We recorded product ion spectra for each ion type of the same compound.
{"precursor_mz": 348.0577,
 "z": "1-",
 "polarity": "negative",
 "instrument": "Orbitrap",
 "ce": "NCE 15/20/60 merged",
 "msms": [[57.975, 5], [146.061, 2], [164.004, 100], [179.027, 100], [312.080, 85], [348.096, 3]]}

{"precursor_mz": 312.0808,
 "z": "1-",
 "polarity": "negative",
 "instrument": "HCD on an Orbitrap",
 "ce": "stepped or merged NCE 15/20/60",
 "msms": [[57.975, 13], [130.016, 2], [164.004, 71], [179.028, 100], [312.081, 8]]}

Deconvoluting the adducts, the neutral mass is 313.0883 from 348.0577 as [M+Cl]-, 313.0881 from 312.0808 as [M-H]-.
Anyone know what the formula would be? C16H15N3O2S. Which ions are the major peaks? from the [M-H]- precursor, 179.028 C8H7N2OS-, 164.004 C7H4N2OS-. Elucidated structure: COc1ccc2nc(NC(=O)Nc3cccc(C)c3)sc2c1.
